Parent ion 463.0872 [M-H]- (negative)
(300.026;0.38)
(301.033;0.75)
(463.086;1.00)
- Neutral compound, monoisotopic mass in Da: 464.0955
- Which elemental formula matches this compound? C21H20O12
- Assign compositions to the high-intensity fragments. 301.033 C15H9O7-, 300.026 C15H8O7-
- Compound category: Phenylpropanoids and polyketides > Flavonoids > Flavonoid glycosides
- What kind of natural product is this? Shikimates and Phenylpropanoids > Flavonoids > Flavonols
- Please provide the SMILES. OCC1OC(Oc2c(-c3ccc(O)c(O)c3)oc3cc(O)cc(O)c3c2=O)C(O)C(O)C1O
- Has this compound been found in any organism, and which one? Hypericum perforatum, Malus pumila, Malus domestica, Crataegus monogyna, among others
- MS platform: Orbitrap ID-X
- Energy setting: 20% (normalized)
